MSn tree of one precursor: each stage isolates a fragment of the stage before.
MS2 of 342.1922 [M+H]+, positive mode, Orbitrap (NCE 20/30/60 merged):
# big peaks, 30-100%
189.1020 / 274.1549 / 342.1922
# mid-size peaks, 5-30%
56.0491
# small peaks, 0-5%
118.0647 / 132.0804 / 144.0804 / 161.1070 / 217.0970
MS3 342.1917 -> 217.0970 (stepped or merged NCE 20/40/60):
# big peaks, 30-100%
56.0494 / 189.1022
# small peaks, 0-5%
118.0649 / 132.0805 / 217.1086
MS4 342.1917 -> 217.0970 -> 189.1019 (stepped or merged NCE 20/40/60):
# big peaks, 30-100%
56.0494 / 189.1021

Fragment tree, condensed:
C18H24N5O2+ -(C6H11N3)-> C12H13N2O2+ -(CO)-> C11H13N2O+
FORMULA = C18H23N5O2
SMILES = Cc1ccc(N2CCN(CC(=O)NCCCn3ccnc3)C2=O)cc1
